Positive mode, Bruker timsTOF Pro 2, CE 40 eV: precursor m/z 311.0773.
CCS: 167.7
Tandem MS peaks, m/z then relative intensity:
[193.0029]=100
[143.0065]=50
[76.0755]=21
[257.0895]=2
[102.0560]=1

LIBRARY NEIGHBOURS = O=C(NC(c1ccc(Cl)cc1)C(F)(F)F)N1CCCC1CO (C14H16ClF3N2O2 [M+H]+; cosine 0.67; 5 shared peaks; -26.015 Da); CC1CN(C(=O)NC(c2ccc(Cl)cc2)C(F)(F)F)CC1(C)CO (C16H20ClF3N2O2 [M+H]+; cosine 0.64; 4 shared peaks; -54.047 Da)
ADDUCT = [M+H]+
NEUTRAL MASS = 310.0696
CANDIDATE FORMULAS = C12H14ClF3N2O2 (+1.4 ppm), C11H14F3N2O3P (+2.0 ppm), C18H9F3N2 (-5.7 ppm), C7H17ClF2N4O3S (+7.2 ppm), C9H18ClF3N2O2S (-9.5 ppm); 65 CHNOPSFCl formulas within 10 ppm
FORMULA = C12H14ClF3N2O2
FRAGMENTS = 193.0029 C8H5ClF3+, 76.0755 C3H10NO+
SMILES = CN(CCO)C(=O)NC(c1ccc(Cl)cc1)C(F)(F)F
